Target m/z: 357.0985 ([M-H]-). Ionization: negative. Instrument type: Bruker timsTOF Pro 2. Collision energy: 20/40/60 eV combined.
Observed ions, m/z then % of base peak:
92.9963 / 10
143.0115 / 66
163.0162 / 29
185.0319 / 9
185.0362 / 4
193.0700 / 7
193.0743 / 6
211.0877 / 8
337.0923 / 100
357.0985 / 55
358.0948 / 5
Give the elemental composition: C15H14F4N4O2. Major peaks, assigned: 337.0923 C15H12F3N4O2-; 163.0162 C7H3F4-; 143.0115 C7H2F3-. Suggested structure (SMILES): O=C(NCC1CCOC1c1ncn[nH]1)c1cc(C(F)(F)F)ccc1F. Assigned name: 2-fluoro-N-{[(2S,3S)-2-(1H-1,2,4-triazol-5-yl)oxolan-3-yl]methyl}-5-(trifluoromethyl)benzamide.
